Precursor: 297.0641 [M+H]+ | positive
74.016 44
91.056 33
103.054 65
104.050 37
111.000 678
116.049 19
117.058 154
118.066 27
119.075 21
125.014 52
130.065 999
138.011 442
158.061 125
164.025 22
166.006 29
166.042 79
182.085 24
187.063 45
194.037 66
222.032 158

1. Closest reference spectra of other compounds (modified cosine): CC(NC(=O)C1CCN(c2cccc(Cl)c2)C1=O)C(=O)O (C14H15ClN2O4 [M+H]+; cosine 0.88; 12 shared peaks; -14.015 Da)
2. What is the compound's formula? C13H13ClN2O4
3. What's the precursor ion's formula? C13H14ClN2O4+
4. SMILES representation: O=C(O)CNC(=O)C1CCN(c2cccc(Cl)c2)C1=O
5. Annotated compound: 2-{[1-(3-chlorophenyl)-2-oxopyrrolidin-3-yl]formamido}acetic acid
6. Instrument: Bruker timsTOF Pro 2
7. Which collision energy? 60 eV
8. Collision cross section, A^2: 167.3
